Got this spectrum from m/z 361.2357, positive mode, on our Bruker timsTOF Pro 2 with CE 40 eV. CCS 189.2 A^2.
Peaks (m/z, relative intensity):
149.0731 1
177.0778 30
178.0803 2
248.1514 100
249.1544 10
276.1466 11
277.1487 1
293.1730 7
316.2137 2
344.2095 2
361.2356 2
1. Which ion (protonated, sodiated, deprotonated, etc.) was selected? [M+H]+
2. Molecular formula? C18H28N6O2
3. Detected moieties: amide, aniline nitrogen, pyrrolidine
4. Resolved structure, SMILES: CC1(C(N)=O)CCN(c2nnc(C(=O)N3CCCC3)n2CCC2CC2)C1
